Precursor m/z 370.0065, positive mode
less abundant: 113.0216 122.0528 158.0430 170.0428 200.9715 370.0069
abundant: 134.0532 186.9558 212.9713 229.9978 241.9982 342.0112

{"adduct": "[M+H]+", "formula": "C13H12BrF4NO2", "rdbe": "6", "name": "N-[(1R,2S)-2-(4-bromo-3-fluorophenyl)cyclopropyl]-2-(2,2,2-trifluoroethoxy)acetamide", "smiles": "O=C(COCC(F)(F)F)NC1CC1c1ccc(Br)c(F)c1", "instrument": "Bruker timsTOF Pro 2", "collision_energy": "20 eV", "ccs": "175.5"}
